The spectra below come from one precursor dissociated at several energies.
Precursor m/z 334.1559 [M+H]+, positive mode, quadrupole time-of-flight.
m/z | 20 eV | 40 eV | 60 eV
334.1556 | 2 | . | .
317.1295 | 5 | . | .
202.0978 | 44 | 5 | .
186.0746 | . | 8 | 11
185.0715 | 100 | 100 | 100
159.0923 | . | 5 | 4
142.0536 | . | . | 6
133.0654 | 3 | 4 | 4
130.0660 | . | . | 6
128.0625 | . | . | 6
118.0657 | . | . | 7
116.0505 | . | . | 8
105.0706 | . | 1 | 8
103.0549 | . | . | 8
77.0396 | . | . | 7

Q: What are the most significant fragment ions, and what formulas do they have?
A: 202.0978 C11H12N3O+; 185.0715 C11H9N2O+
Q: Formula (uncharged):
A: C20H19N3O2
Q: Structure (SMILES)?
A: Cn1ncc(C(=O)NC2c3ccccc3CC2O)c1-c1ccccc1
